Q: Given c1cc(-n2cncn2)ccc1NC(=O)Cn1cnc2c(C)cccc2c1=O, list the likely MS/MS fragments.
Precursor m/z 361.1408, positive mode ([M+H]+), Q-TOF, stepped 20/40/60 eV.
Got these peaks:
S, > 30 %: [143.061,144.045,161.072,173.072,201.067]
M, 5–30 %: [116.050,146.072,361.142]
W, ≤ 5 %: [89.039,91.054,118.053,119.062,132.045]
Collision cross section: 195.1
